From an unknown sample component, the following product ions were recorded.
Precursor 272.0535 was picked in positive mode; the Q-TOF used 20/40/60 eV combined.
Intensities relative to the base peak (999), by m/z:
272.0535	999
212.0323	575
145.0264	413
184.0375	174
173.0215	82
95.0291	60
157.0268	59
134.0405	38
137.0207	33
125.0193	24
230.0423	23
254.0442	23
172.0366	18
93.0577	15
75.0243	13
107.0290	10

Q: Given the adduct [M+H]+, what is the neutral mass? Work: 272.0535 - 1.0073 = 271.0462 Da.
Of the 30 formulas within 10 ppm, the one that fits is C12H8F3NO3 (+2.2 ppm, RDBE 8).
Main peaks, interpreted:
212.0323 C10H5F3NO+, loss of C2H4O2
184.0375 C9H5F3N+, loss of C3H4O3
145.0264 C7H4F3+, loss of C5H5NO3
Rough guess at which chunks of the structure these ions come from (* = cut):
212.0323 *c1onc(-c2ccc(C(F)(F)F)cc2)c1*
145.0264 *c1ccc(C(F)(F)F)cc1
Structure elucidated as O=C(O)c1c(-c2ccc(C(F)(F)F)cc2)noc1C; its formula is C12H8F3NO3.
